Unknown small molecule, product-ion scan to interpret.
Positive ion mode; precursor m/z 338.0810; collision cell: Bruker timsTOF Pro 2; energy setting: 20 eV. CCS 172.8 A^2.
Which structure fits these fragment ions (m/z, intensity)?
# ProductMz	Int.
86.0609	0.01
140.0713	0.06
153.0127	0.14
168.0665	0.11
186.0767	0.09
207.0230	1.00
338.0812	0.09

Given [M+H]+, one obtains M = 338.0810 - 1.0073 = 337.0737 Da.
Mass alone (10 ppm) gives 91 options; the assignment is C14H15N3O5S, error +1.4 ppm, RDBE 9.
Interpreting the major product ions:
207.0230 C9H7N2O2S+, loss of C5H9NO3
186.0767 C8H12NO4+, loss of C6H4N2OS
168.0665 C8H10NO3+, loss of C6H6N2O2S
153.0127 C6H5N2OS+, loss of C8H11NO4
140.0713 C7H10NO2+, loss of C7H6N2O3S
Possible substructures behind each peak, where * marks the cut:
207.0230 *C(=O)CCn1cnc2sccc2c1=O
186.0767 *CCC(=O)N1CCOCC1C(=O)O
168.0665 *CCC(=O)N1CCOCC1C(*)=O
153.0127 *n1cnc2sccc2c1=O
With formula C14H15N3O5S, the structure that explains the spectrum is O=C(O)C1COCCN1C(=O)CCn1cnc2sccc2c1=O.
